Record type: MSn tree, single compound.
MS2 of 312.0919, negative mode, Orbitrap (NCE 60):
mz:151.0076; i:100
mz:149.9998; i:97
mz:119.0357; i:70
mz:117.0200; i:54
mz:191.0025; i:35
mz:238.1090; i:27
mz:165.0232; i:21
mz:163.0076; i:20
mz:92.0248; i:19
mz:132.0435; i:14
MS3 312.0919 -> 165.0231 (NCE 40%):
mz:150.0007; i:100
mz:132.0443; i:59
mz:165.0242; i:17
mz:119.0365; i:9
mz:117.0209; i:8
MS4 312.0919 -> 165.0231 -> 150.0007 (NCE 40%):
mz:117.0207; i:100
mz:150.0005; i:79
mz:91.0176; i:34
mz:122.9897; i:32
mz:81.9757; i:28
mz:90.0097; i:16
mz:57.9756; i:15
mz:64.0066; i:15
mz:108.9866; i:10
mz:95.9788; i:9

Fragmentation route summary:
C15H14N5OS- -(C9H9NO)-> C6H5N4S- -(CH3)-> C5H2N4S-
ADDUCT	[M-H]-
FORMULA	C15H15N5OS
SMILES	Cc1cccc(C)c1NC(=O)CSc1ncnc2nc[nH]c12
